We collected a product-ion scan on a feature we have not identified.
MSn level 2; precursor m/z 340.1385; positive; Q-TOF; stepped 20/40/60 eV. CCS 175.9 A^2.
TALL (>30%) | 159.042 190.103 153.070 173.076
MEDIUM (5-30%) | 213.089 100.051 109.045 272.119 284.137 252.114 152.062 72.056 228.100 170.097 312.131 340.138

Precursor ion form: [M+H]+. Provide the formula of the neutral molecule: C15H16F3N5O. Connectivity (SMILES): C1CC(NC(=O)Cn2cnnn2)C(c2ccccc2C(F)(F)F)C1.
